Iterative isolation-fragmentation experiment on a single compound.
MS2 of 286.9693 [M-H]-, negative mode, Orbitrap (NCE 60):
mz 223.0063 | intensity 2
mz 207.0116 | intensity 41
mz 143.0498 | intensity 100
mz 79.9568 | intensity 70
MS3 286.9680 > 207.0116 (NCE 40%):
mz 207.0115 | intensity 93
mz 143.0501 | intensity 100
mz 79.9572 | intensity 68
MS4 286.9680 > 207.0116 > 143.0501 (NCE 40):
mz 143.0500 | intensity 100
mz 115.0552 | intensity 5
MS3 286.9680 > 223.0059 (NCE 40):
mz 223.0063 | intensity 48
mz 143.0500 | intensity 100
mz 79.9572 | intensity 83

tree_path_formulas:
C10H7O6S2- -(O3S)-> C10H7O3S-
Q: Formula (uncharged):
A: C10H8O6S2
Q: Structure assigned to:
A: 1,5-NAPHTHALENEDISULFONIC ACID
Q: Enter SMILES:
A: c1cc(S(=O)(=O)O)c2cccc(S(=O)(=O)O)c2c1
